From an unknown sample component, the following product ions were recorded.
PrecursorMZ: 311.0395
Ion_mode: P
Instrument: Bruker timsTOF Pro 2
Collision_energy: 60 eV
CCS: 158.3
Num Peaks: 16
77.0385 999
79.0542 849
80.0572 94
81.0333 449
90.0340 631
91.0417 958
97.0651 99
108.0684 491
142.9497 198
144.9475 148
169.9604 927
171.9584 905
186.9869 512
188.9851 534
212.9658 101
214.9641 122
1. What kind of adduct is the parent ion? [M+H]+
2. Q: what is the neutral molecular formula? C13H15BrN2O2
3. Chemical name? N-(5-bromo-3-methylpyridin-2-yl)-7-oxabicyclo[2.2.1]heptane-2-carboxamide
4. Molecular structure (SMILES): N(C(=O)C1CC2CCC1O2)c1ncc(Br)cc1C
